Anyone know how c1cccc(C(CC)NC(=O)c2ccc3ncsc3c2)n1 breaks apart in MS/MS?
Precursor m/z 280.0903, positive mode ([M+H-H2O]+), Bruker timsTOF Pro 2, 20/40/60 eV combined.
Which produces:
77.037 4
92.049 36 C6H6N+
94.066 7 C6H8N+
95.061 13
120.081 100 C8H10N+
149.042 12
280.088 4
